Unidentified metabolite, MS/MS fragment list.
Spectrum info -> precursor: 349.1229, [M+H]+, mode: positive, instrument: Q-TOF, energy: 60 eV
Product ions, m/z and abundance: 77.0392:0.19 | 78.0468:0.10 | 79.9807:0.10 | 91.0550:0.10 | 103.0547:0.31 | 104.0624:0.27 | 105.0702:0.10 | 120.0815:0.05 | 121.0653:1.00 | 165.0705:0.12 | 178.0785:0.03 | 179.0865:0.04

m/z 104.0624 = C8H8+. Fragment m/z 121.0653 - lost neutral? C9H12N2O3S. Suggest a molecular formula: C17H20N2O4S. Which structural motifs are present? amide, methoxy, sulfonamide, benzene ring. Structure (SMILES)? COc1ccc(CC(=O)NC(C)c2cccc(S(N)(=O)=O)c2)cc1. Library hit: 2-(4-methoxyphenyl)-N-[1-(3-sulfamoylphenyl)ethyl]acetamide.
